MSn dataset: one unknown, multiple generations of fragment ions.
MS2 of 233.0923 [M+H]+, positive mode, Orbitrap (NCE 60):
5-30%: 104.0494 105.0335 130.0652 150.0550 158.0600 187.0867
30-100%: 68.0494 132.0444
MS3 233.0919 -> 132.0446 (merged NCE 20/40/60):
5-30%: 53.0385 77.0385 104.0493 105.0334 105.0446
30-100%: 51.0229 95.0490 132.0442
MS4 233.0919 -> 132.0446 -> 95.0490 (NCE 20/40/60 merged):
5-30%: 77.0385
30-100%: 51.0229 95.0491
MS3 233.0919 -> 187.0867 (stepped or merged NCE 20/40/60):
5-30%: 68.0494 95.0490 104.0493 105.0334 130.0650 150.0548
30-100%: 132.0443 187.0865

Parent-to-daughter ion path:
C12H13N2O3+ -(CH2O2)-> C11H11N2O+
{"formula": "C12H12N2O3", "smiles": "c1ccc2c(=O)n(C)c(CCC(=O)O)nc2c1"}
